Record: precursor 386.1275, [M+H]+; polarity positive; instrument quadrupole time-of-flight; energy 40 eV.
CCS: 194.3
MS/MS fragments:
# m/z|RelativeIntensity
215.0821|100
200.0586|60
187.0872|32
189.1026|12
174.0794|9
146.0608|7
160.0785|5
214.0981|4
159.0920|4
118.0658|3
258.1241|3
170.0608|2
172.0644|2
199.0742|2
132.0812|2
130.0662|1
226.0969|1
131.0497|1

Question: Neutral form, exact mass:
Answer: 385.1193
Question: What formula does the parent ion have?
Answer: C20H21ClN3O3+
Question: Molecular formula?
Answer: C20H20ClN3O3
Question: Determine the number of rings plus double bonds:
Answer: 12
Question: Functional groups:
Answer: amide, methoxy, benzene ring, pyrazole, aryl chloride
Question: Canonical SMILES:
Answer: COc1ccccc1-c1nn(C)cc1C(=O)NCCOc1ccc(Cl)cc1
